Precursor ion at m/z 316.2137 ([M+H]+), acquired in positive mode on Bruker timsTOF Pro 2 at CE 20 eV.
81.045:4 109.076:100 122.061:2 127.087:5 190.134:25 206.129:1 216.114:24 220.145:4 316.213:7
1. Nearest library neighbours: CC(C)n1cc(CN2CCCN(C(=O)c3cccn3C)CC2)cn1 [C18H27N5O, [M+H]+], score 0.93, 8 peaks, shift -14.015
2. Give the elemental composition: C17H25N5O
3. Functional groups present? amide; tertiary amine; pyrazole
4. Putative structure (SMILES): CCn1cc(CN2CCCN(C(=O)c3cccn3C)CC2)cn1
5. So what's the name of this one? 1-[(1-ethyl-1H-pyrazol-4-yl)methyl]-4-(1-methyl-1H-pyrrole-2-carbonyl)-1,4-diazepane
